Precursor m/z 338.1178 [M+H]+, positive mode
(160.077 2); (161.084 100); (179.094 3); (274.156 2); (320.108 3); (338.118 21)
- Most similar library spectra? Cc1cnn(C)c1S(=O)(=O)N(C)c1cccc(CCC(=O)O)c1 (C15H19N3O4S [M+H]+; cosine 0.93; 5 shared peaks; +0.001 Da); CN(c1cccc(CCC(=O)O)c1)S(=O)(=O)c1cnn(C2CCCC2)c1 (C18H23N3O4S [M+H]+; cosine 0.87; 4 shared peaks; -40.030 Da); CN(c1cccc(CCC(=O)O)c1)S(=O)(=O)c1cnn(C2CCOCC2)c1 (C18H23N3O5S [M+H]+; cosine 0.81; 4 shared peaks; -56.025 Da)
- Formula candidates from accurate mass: C14H17FN5O2P (+0.4 ppm), C15H19N3O4S (+2.7 ppm), C12H17F2N3O6 (+5.9 ppm), C10H23ClF2N3O3P (-8.4 ppm), C14H18F3NO5 (-9.4 ppm); 69 CHNOPSFCl formulas within 10 ppm
- What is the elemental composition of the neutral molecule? C15H19N3O4S
- Precursor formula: C15H20N3O4S+
- Key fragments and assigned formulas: 320.108 C15H18N3O3S+; 161.084 C10H11NO+
- Ring/double-bond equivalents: 8
- Which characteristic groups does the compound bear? carboxylic acid; aniline nitrogen; sulfonamide; benzene ring; pyrazole
- Connectivity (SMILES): CCn1nccc1S(=O)(=O)N(C)c1cccc(CCC(=O)O)c1
- MS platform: Bruker timsTOF Pro 2
- Collision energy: 20 eV
- CCS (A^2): 167.5
